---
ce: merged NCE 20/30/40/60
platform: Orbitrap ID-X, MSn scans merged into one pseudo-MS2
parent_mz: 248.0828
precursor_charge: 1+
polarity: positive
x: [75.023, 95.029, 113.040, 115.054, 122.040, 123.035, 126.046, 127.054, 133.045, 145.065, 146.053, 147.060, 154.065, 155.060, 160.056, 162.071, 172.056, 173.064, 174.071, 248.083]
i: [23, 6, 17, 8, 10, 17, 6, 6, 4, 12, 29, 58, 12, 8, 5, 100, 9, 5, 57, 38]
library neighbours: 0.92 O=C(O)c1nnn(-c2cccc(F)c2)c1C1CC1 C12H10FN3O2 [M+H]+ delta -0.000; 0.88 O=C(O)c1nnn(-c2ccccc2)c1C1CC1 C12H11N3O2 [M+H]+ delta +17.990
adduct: [M+H]+
candidate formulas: C12H10FN3O2 (-0.7 ppm), C13H14NO2P (-2.8 ppm), C14H14ClNO (-3.5 ppm), C7H13F4N3S (-4.5 ppm); 9 CHNOPSFCl formulas within 5 ppm
formula: C12H10FN3O2
fragments: 95.029 C6H4F+, 75.023 C6H3+
smiles: O=C(O)c1nnn(-c2ccc(F)cc2)c1C1CC1
